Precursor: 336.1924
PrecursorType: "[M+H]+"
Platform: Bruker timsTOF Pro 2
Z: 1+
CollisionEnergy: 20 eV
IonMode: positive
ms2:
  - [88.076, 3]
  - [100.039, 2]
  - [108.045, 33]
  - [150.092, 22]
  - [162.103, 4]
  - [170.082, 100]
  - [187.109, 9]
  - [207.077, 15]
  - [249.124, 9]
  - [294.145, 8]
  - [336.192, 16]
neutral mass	335.1845
precursor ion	C17H26N3O4+
fragments	294.145 C14H20N3O4+, 249.124 C13H17N2O3+, 207.077 C10H11N2O3+, 187.109 C8H15N2O3+, 170.082 C8H12NO3+, 162.103 C9H12N3+, 150.092 C9H12NO+, 108.045 C6H6NO+
neutral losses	C3H6 (propene) to 294.145; C4H9NO (morpholine) to 249.124
formula	C17H25N3O4
rdbe	7
groups	amide; pyridine; morpholine
smiles	CC(C)Oc1ccc(CNC(=O)CCC(=O)N2CCOCC2)cn1
